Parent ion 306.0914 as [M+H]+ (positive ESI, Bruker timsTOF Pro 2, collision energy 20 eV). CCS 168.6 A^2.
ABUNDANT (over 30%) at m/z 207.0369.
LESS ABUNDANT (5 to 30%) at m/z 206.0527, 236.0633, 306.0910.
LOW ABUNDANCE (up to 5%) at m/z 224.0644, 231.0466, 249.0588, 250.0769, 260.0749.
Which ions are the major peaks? 236.0633 C11H8F2N3O+, 207.0369 C10H5F2N2O+, 206.0527 C10H6F2N3+
What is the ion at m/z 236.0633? C11H8F2N3O+
Name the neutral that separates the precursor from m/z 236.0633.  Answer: CH2N4
Anyone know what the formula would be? C12H9F2N7O
rdbe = 11
Can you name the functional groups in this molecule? amide, benzene ring, pyrazole, aryl fluoride
Report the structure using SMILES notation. O=C(NCc1nnn[nH]1)c1ccn(-c2c(F)cccc2F)n1
